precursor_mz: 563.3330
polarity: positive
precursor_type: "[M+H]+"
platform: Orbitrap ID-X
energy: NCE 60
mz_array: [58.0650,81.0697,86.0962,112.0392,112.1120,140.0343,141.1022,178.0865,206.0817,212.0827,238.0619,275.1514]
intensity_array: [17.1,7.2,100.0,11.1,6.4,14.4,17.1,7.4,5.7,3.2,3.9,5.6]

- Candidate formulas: C31H42N6O4 (-1.8 ppm), C31H53ClF2S2 (+2.1 ppm), C27H51Cl2F3N2O2 (-4.0 ppm), C27H49F2N4O2PS (-4.4 ppm), C28H55Cl2F2O2P (-4.9 ppm); 125 CHNOPSFCl formulas within 5 ppm
- Formula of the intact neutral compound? C31H42N6O4
- Label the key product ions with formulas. 275.1514 C14H19N4O2+; 238.0619 C13H8N3O2+; 212.0827 C12H10N3O+; 141.1022 C7H13N2O+; 112.1120 C7H14N+; 86.0962 C5H12N+; 81.0697 C6H9+; 58.0650 C3H8N+
- Functional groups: amide, tertiary amine, urea, benzene ring, pyridine, piperidine
- Give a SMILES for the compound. C(=O)(Nc1ccc(NC(=O)Nc2cc(C(C)(C)C)on2)cc1)c1ccc(OC2CC(C)(C)N(CC)C(C)(C)C2)cn1
